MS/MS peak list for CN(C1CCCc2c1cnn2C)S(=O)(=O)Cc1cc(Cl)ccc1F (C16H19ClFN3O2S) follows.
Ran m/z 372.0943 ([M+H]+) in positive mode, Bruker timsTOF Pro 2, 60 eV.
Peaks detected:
s (> 30 %) | 136.0872 150.1034 122.0716 109.0763 143.0063 107.0605 135.0919
m (5–30 %) | 133.0762 108.0682 164.1180 82.0653 137.1075 119.0611 94.0655 121.0765 80.0496
Collision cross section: 181.7
